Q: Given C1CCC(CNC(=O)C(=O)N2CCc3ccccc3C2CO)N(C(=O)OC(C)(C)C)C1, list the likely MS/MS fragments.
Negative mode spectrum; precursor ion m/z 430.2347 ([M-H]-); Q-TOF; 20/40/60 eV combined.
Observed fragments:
186.056 <100> C11H8NO2- | 139.088 <77> C7H11N2O- | 130.067 <53> C9H8N- | 400.226 <53> C22H30N3O4- | 326.152 <34> C18H20N3O3- | 430.236 <27> C23H32N3O5- | 144.082 <19> C10H10N- | 132.082 <11> C9H10N- | 216.066 <6> C12H10NO3- | 158.061 <5> C10H8NO- | 73.066 <5> C4H9O- | 198.056 <4> C12H8NO2- | 298.156 <4> C17H20N3O2- | 412.222 <3> C23H30N3O4- | 142.065 <3> C10H8N- | 103.056 <2> C8H7- | 116.050 <2> C8H6N-
Ion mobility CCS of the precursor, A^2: 210.4
